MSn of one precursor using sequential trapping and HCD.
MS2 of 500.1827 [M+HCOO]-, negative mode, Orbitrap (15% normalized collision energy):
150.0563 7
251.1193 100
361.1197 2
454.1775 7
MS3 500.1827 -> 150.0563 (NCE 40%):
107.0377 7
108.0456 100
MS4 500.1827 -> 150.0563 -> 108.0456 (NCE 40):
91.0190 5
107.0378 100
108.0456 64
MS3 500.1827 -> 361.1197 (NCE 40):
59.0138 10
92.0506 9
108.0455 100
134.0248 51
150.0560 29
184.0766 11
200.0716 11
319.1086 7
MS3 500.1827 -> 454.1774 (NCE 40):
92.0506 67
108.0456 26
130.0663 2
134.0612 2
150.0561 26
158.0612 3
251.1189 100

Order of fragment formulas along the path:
C28H26N3O6- -(C20H18N2O4)-> C8H8NO2- -(C2H2O)-> C6H6NO-
C28H26N3O6- -(C7H9NO2)-> C21H17N2O4-
C28H26N3O6- -(CH2O2)-> C27H24N3O4-
Predicted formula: C27H25N3O4. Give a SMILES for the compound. CC(=O)N1CC(C(=O)N2c3ccccc3CCC2C(=O)Nc2ccccc2)Oc2ccccc21.
